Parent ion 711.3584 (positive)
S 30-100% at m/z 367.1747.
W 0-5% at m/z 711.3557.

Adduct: [2M+Na]+
Formula: C18H24N4O3
Fragments: 367.1747 C18H24N4NaO3+
Instrument: Bruker timsTOF Pro 2
Collision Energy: 20/40/60 eV combined
Ccs: 266.8
